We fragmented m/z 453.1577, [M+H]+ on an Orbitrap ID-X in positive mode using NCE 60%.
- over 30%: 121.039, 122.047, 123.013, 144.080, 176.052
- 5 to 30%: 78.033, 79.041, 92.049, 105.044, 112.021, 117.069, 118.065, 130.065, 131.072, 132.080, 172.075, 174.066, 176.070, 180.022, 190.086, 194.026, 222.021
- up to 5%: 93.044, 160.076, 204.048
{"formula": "C23H24N4O4S", "smiles": "C(C(=O)OC(C)(C)C)N1C(=O)C(Sc2nnc(-c3ccncc3)o2)CCc2ccccc21"}
